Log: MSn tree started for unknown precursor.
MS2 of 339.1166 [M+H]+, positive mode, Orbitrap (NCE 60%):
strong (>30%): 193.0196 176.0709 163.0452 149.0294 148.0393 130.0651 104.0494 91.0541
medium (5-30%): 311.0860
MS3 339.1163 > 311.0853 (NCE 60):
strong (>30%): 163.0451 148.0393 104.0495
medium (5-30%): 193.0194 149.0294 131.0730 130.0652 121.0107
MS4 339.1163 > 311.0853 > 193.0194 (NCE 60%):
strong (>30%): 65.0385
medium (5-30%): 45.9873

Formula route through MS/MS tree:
C19H19N2O2S+ -(C2H4)-> C17H15N2O2S+
1. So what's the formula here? C19H18N2O2S
2. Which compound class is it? Organonitrogen compounds / Amines
3. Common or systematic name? Neuropathiazol
4. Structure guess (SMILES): CCOC(=O)c1ccc(N(C)c2csc(-c3ccccc3)n2)cc1
